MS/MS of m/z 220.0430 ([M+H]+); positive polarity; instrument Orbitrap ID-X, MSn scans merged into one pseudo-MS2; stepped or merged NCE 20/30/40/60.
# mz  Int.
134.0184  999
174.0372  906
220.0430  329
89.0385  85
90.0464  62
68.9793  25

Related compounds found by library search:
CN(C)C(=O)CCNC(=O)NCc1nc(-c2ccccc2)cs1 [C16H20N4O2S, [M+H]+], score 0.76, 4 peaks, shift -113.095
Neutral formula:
C11H9NO2S
Major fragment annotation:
174.0372 C10H8NS+
What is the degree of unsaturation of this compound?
8
Which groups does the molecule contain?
carboxylic acid, benzene ring, thiazole
Molecular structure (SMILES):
c1ccccc1-c1csc(CC(=O)O)n1
